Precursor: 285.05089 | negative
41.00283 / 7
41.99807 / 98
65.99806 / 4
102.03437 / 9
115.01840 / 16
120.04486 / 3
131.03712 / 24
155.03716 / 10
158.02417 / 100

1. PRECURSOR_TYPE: [M-H]-
2. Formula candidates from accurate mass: C9H11ClN6O3 (+0.2 ppm), C11H14ClF3O3 (-0.7 ppm), C8H19N2O3PS2 (+2.4 ppm), C14H10N2O5 (-2.8 ppm), C13H13F2O3P (+3.9 ppm); 20 CHNOPSFCl formulas within 5 ppm
3. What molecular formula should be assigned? C14H10N2O5
4. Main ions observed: 158.02417 C9H4NO2-, 131.03712 C8H5NO-, 41.99807 CNO-
5. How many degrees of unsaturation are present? 11
6. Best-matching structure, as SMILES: c1(NC(=O)c2cc(C)no2)ccc2oc(C(=O)O)cc2c1
7. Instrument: Orbitrap ID-X
8. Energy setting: NCE 60%
